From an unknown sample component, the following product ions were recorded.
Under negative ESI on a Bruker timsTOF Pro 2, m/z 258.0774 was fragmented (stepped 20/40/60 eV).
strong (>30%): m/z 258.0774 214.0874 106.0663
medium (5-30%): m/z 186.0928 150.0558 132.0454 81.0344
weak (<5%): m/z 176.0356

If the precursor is [M-H]-, then M = 258.0774 + 1.0073 = 259.0847 Da.
Candidates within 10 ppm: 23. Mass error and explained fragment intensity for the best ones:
C6H15ClFN5O3 -0.3 ppm, 96%
C14H13NO4 +0.8 ppm, 100%
C9H14ClN5O2 +4.1 ppm, 96%
m/z 186.0928 unexplained by C9H14ClN5O2; explained by C14H13NO4 as C12H12NO-.
Most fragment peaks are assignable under C14H13NO4, so it is kept (+0.8 ppm, RDBE 9).
My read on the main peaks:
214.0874 C13H12NO2-, loss of carbon dioxide (CO2)
186.0928 C12H12NO-, loss of C2O3
176.0356 C9H6NO3-, loss of C5H6O
150.0558 C8H8NO2-, loss of C6H4O2
132.0454 C8H6NO-, loss of C6H6O3
106.0663 C7H8N-, loss of C7H4O4
81.0344 C5H5O-, loss of C9H7NO3
Substructures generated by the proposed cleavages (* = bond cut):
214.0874 *c1ccc(NC(=O)c2ccoc2C)cc1C
176.0356 *C(=O)Nc1ccc(C(=O)O)c(C)c1
150.0558 *Nc1ccc(C(=O)O)c(C)c1
106.0663 *Nc1ccc(*)c(C)c1
Here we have 2-methyl-4-(2-methylfuran-3-amido)benzoic acid, C14H13NO4, whose SMILES is Cc1cc(NC(=O)c2ccoc2C)ccc1C(=O)O.
